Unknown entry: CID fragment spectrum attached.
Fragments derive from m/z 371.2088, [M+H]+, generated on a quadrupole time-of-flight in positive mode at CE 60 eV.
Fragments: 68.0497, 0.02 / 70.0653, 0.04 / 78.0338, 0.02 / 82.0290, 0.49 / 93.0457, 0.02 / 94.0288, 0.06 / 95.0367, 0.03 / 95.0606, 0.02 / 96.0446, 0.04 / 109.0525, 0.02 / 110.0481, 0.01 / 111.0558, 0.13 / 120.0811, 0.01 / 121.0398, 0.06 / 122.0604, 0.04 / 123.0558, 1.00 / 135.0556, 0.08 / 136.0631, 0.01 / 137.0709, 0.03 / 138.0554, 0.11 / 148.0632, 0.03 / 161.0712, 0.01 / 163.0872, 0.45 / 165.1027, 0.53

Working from [M+H]+: M = 371.2088 - 1.0073 = 370.2015 Da.
My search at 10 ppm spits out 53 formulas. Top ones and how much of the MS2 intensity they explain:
C17H27FN4O4 -0.3 ppm, 100%
C13H26N10OS +0.9 ppm, 100%
C18H31N2O4P -1.7 ppm, 100%
C20H26N4O3 +2.8 ppm, 100%
Result: C20H26N4O3 (+2.8 ppm, RDBE 10). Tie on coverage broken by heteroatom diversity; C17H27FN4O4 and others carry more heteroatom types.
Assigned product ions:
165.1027 C9H13N2O+, loss of C11H14N2O2
163.0872 C9H11N2O+, loss of C11H16N2O2
138.0554 C7H8NO2+, loss of C13H19N3O
135.0556 C7H7N2O+, loss of C13H20N2O2
123.0558 C6H7N2O+, loss of C14H20N2O2
111.0558 C5H7N2O+, loss of C15H20N2O2
82.0290 C4H4NO+, loss of C16H23N3O2
Portions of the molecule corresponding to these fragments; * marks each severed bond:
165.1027 *Oc1cccnc1N1CCCC1
163.0872 *Oc1cccnc1N1CCCC1
138.0554 *C(=O)c1c(C)noc1CC
82.0290 *c1onc(C)c1*
Compound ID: 3-{[1-(5-ethyl-3-methyl-1,2-oxazole-4-carbonyl)pyrrolidin-3-yl]oxy}-2-(pyrrolidin-1-yl)pyridine; molecular formula C20H26N4O3; SMILES CCc1onc(C)c1C(=O)N1CCC(Oc2cccnc2N2CCCC2)C1
